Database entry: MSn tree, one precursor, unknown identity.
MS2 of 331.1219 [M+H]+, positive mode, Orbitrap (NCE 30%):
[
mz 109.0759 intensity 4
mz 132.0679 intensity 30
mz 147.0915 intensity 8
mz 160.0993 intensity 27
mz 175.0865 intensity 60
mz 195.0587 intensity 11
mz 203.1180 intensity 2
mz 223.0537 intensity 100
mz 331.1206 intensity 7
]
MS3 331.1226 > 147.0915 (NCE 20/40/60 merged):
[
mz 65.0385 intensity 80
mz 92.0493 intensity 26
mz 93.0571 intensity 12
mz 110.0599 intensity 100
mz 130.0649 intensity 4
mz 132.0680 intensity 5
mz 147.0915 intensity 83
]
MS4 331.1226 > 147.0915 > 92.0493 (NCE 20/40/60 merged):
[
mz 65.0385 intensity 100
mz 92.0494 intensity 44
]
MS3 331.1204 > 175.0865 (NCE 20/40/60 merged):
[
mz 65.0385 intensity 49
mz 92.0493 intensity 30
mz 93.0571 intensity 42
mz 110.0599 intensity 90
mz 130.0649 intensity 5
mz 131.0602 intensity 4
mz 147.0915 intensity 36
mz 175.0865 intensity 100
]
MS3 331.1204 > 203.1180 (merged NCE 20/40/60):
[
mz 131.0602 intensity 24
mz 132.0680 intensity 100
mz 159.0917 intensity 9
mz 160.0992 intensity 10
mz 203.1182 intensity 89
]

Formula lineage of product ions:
C16H19N4O2S+ -(C7H8N2O2S)-> C9H11N2+ -(C3H5N)-> C6H6N+
C16H19N4O2S+ -(C6H8N2OS)-> C10H11N2O+
Formula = C16H18N4O2S
Smiles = Cc1nc2n(c(=O)c1C)C(CC(=O)NCc1ccccn1)CS2
